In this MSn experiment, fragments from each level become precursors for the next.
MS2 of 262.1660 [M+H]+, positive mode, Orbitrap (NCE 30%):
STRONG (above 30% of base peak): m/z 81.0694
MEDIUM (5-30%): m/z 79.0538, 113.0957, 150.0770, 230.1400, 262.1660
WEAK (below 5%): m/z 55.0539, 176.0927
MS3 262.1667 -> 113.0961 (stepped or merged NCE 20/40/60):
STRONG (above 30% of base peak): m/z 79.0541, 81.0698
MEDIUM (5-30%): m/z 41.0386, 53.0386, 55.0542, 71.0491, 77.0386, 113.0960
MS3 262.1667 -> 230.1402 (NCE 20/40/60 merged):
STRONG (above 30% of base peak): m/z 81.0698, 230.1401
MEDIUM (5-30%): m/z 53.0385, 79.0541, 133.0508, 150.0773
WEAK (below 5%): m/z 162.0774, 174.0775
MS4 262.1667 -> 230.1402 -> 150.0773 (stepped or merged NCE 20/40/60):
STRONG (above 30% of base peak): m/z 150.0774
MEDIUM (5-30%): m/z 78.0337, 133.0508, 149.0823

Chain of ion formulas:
C13H20N5O+ -(C6H7N5)-> C7H13O+
C13H20N5O+ -(CH4O)-> C12H16N5+ -(C6H8)-> C6H8N5+
formula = C13H19N5O
smiles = COC1CC(Nc2ncnc3c2cnn3C)C1(C)C
